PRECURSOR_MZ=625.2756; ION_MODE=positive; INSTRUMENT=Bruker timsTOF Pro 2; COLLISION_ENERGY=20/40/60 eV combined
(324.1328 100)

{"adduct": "[2M+Na]+", "formula": "C16H19N3O3", "fragments": "324.1328 C16H19N3NaO3+"}
